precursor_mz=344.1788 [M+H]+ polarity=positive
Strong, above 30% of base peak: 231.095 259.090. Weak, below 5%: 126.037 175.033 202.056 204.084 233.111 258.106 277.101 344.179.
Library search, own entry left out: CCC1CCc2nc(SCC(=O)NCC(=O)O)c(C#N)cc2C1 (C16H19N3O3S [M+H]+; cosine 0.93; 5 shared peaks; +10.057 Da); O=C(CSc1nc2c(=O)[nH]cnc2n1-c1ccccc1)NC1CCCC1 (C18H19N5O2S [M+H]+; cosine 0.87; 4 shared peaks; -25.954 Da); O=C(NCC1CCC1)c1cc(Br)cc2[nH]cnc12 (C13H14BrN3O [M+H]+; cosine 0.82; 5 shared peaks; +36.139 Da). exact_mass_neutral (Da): 343.1718. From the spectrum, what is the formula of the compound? C19H25N3OS. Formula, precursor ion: C19H26N3OS+. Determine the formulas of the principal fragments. 259.090 C14H15N2OS+, 258.106 C14H16N3S+, 231.095 C13H15N2S+. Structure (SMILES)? c1(C(=O)NC2CCCC2)sc2nc3c(cc2c1N)CC(CC)CC3. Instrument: Orbitrap ID-X. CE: NCE 60%.
